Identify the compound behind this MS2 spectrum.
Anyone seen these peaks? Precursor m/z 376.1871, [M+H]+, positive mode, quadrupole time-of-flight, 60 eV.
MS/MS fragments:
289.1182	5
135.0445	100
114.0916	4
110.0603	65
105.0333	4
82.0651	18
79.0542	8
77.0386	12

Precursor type [M+H]+; M(neutral) = 376.1871 - 1.0073 = 375.1798 Da.
With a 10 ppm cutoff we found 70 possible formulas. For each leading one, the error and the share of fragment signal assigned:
C12H25N9O3S -0.8 ppm, 100%
C19H25N3O5 +1.1 ppm, 100%
C20H21N7O -2.5 ppm, 100%
C17H30NO6P -3.3 ppm, 100%
C14H26ClN7O3 +3.4 ppm, 100%
Both C19H25N3O5 and C20H21N7O annotate the same product ions, yet the formula is C19H25N3O5 (+1.1 ppm, RDBE 9).
Fragment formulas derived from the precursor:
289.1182 C15H17N2O4+, loss of morpholine (C4H9NO)
135.0445 C8H7O2+, loss of C11H19N3O3
114.0916 C6H12NO+, loss of C13H14N2O4
110.0603 C6H8NO+, loss of C13H18N2O4
105.0333 C7H5O+, loss of C12H21N3O4
82.0651 C5H8N+, loss of C14H18N2O5
79.0542 C6H7+, loss of C13H19N3O5
77.0386 C6H5+, loss of C13H21N3O5; phenyl
Bond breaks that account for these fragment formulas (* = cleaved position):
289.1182 *CCN1CC(C(=O)NCc2cccc3c2OCO3)CC1=O
135.0445 *Cc1cccc2c1OCO2
114.0916 *CCN1CCOCC1
110.0603 *CCN1CC(*)CC1=O
The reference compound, O=C(NCc1cccc2c1OCO2)C1CC(=O)N(CCN2CCOCC2)C1, has the formula C19H25N3O5.
